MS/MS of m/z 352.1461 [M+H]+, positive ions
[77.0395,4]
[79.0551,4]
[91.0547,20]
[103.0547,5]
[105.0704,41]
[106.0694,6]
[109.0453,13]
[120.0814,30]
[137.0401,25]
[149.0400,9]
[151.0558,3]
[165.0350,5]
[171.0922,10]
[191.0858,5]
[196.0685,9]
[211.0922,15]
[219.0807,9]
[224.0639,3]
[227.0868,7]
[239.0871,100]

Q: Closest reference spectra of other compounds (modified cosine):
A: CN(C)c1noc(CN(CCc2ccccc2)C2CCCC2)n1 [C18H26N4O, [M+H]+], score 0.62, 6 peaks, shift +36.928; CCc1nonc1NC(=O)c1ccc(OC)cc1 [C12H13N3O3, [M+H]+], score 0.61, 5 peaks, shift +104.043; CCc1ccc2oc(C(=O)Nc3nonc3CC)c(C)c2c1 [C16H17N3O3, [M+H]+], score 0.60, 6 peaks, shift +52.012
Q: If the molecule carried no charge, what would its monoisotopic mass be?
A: 351.1383
Q: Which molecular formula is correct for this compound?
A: C20H18FN3O2
Q: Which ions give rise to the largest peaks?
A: 239.0871 C16H12FO+, 171.0922 C11H11N2+, 165.0350 C9H6FO2+, 149.0400 C9H6FO+, 137.0401 C8H6FO+, 109.0453 C7H6F+, 105.0704 C8H9+, 91.0547 C7H7+
Q: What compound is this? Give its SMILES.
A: O=C(NCc1cccc(Cn2cccn2)c1)C1Cc2cc(F)ccc2O1
Q: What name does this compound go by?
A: 5-fluoro-N-({3-[(1H-pyrazol-1-yl)methyl]phenyl}methyl)-2,3-dihydro-1-benzofuran-2-carboxamide
Q: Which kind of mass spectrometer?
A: Bruker timsTOF Pro 2
Q: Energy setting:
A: 40 eV
Q: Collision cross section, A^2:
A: 180.3
